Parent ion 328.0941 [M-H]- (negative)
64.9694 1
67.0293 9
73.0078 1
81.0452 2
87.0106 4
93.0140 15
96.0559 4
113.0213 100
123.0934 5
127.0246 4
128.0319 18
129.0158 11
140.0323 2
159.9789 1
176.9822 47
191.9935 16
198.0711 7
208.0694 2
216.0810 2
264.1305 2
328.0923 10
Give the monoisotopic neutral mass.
329.1010
Formula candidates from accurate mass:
C14H17F2N3O2S (+1.3 ppm), C9H21ClN5O4P (-1.8 ppm), C15H20ClNO5 (-4.9 ppm), C16H18ClF2NO2 (+6.0 ppm), C16H15F4NO2 (-7.6 ppm); 63 CHNOPSFCl formulas within 10 ppm
What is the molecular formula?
C14H17F2N3O2S
Identify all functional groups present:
sulfonamide, benzene ring, imidazole, aryl fluoride
Identify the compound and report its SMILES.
CC(C)Cn1ccnc1CNS(=O)(=O)c1cc(F)cc(F)c1
Identity:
3,5-difluoro-N-{[1-(2-methylpropyl)-1H-imidazol-2-yl]methyl}benzene-1-sulfonamide
Instrument:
Bruker timsTOF Pro 2
Collision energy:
40 eV
CCS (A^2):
170.7
